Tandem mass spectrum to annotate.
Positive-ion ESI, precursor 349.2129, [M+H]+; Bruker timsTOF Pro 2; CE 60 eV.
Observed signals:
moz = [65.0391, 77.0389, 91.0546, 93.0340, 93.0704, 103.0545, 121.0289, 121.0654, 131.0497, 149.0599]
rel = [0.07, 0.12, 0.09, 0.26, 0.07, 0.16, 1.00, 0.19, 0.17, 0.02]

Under [M+H]+, neutral M equals 349.2129 - 1.0073 = 348.2056 Da.
The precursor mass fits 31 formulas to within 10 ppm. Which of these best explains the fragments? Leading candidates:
C19H28N2O4 +2.1 ppm, 100%
C17H25FN6O -5.1 ppm, 53%
C24H28O2 -9.5 ppm, 100%
C15H24N8O2 +9.8 ppm, 100%
Tie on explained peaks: C19H28N2O4 vs C24H28O2. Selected C19H28N2O4 at +2.1 ppm, RDBE 7.
Assign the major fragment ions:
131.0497 C9H7O+, loss of C10H22N2O3
121.0654 C8H9O+, loss of C11H20N2O3
121.0289 C7H5O2+, loss of C12H24N2O2
103.0545 C8H7+, loss of C11H22N2O4
93.0340 C6H5O+, loss of C13H24N2O3
91.0546 C7H7+, loss of C12H22N2O4
77.0389 C6H5+, loss of C13H24N2O4; phenyl
Which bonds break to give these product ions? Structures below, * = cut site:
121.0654 *c1ccccc1OCC
93.0340 *Oc1ccccc1*
77.0389 *c1ccccc1*
Here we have {[1-(propan-2-yl)piperidin-4-yl]carbamoyl}methyl 2-ethoxybenzoate, C19H28N2O4, whose SMILES is CCOc1ccccc1C(=O)OCC(=O)NC1CCN(C(C)C)CC1.
